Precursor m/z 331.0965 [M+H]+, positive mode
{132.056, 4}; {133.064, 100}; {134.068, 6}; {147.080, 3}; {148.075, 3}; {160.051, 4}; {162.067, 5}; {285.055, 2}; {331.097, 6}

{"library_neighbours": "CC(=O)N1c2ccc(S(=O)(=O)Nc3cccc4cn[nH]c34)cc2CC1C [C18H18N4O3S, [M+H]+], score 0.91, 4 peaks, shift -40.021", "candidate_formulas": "C13H15F5O4 (+0.5 ppm), C16H15ClN4O2 (+2.6 ppm), C10H16F6O5 (-2.9 ppm), C11H15FN6O3S (-5.5 ppm), C14H19O7P (+7.2 ppm); 83 CHNOPSFCl formulas within 10 ppm", "formula": "C16H15ClN4O2", "precursor_ion": "C16H16ClN4O2+", "fragments": "162.067 C8H8N3O+; 160.051 C8H6N3O+; 148.075 C9H10NO+; 132.056 C7H6N3+", "smiles": "COc1ccc(Cl)cc1N(C)C(=O)c1cnc2[nH]c(C)nc2c1", "instrument": "Bruker timsTOF Pro 2", "collision_energy": "40 eV", "ccs": "176.6"}
